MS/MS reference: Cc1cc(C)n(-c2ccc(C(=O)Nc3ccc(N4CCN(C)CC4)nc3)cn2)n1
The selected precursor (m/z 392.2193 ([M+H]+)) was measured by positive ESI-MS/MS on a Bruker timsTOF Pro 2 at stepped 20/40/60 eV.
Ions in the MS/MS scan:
major [above 30% of base peak]: 335.162 [C18H19N6O+], 392.219 [C21H26N7O+] | moderate [5-30%]: 95.061 [C5H7N2+], 135.079, 136.087 [C7H10N3+], 137.071, 162.066 [C8H8N3O+], 200.083 [C11H10N3O+], 361.176 [C20H21N6O+] | minor [below 5%]: 108.069 [C6H8N2+], 173.094, 292.121 [C16H14N5O+]
Ion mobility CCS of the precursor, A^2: 198.3
